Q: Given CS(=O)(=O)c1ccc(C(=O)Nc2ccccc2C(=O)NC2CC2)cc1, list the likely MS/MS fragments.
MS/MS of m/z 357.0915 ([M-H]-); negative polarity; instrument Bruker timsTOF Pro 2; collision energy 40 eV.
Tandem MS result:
high (> 30 %) | 139.994 [C6H4O2S-] 145.040 [C8H5N2O-] 155.017 [C7H7O2S-] 201.067 [C11H9N2O2-]
mid (5–30 %) | 78.986 [CH3O2S-] 118.030 [C7H4NO-] 234.081 238.052 246.061 [C13H12NO2S-] 260.096 278.106 [C17H14N2O2-] 299.050 [C15H11N2O3S-] 357.093 [C18H17N2O4S-]
low (≤ 5 %) | 195.070 259.086 [C17H11N2O-] 275.119
